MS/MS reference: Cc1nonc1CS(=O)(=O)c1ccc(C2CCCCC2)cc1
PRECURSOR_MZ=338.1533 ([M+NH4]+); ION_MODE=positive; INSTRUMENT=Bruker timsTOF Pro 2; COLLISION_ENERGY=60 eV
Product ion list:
77.0392 <9>
79.0552 <6>
91.0551 <100>
97.0112 <18>
104.0627 <11>
105.0708 <11>
115.0552 <10>
116.0615 <11>
117.0707 <31>
119.0502 <6>
120.0572 <6>
125.0063 <33>
129.0707 <8>
131.0864 <9>
139.0224 <16>
159.1172 <7>
